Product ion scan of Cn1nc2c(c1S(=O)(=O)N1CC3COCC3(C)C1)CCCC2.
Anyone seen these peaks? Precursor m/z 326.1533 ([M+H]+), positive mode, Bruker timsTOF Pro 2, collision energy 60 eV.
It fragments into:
**s (30-100%)** 93.045 [C5H5N2+],94.066 [C6H8N+],95.061 [C5H7N2+],107.061 [C6H7N2+],108.068 [C6H8N2+],121.077 [C7H9N2+],135.092 [C8H11N2+]
**m (5-30%)** 77.039 [C6H5+],79.054 [C6H7+],80.037 [C4H4N2+],80.050 [C5H6N+],81.058 [C5H7N+],81.071 [C6H9+],82.065 [C5H8N+],93.057 [C6H7N+],96.081 [C6H10N+],97.065 [C6H9O+],108.081 [C7H10N+],133.076 [C8H9N2+],137.108 [C8H13N2+]
Collision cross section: 169.8
